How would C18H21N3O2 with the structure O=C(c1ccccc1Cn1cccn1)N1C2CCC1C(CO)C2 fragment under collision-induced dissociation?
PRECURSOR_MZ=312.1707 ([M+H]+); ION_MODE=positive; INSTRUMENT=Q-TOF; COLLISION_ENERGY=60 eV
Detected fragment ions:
91.055[43](C7H7+) 103.055[35](C8H7+) 116.050[92](C8H6N+) 130.066[100] 134.061[88](C8H8NO+) 157.076[47](C10H9N2+) 158.060[37] 185.071[46](C11H9N2O+)
